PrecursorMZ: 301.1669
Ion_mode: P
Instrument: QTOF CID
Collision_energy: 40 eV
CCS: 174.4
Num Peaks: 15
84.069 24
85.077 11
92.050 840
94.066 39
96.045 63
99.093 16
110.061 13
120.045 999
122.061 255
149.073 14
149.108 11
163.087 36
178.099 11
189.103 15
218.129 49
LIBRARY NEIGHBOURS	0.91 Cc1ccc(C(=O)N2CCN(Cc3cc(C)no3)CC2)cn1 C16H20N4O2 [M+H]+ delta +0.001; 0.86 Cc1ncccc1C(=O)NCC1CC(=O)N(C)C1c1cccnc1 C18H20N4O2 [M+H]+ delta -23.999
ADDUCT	[M+H]+
FORMULA	C16H20N4O2
PRECURSOR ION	C16H21N4O2+
FRAGMENTS	218.129 C12H16N3O+; 122.061 C7H8NO+; 120.045 C7H6NO+; 96.045 C5H6NO+; 92.050 C6H6N+
RDBE	9
GROUPS	amide; tertiary amine; pyridine; piperazine
SMILES	Cc1cc(CN2CCN(C(=O)c3cccnc3C)CC2)on1
